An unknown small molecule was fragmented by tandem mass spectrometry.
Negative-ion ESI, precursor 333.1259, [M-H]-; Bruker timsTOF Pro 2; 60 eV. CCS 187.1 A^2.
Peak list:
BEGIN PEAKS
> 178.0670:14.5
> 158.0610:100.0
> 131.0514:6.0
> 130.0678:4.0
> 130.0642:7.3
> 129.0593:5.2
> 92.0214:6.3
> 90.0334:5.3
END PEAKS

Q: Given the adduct [M-H]-, what is the neutral mass? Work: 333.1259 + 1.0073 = 334.1332 Da.
Accurate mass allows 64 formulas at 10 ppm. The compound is C17H19FN2O4 (+0.9 ppm, 9 rings plus double bonds).
Product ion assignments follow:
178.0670 C10H9FNO-, loss of C7H9NO3
158.0610 C10H8NO-, loss of C7H10FNO3
130.0642 C9H8N-, loss of C8H10FNO4
90.0334 C6H4N-, loss of C11H14FNO4
Here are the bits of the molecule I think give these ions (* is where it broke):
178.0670 *c1cc(N2CCCC2=O)ccc1F
158.0610 *c1ccc(N2CCCC2=O)cc1*
These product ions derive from CC1(C(=O)O)CCN(C(=O)c2cc(N3CCCC3=O)ccc2F)C1, molecular formula C17H19FN2O4.
